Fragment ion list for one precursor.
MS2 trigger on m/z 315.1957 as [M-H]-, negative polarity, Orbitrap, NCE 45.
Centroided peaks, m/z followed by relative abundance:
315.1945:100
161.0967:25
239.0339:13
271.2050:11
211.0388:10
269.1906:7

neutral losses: CO2 (carbon dioxide) to 271.2050, CH2O2 (formic acid (or H2O + CO)) to 269.1906
formula: C20H28O3
class: Prenol lipids / Diterpenoids
smiles: CC(C)C1=CC2=CCC3C(C)(C(=O)O)CCCC3(C)C2CC1=O
reported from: Pinus sylvestris
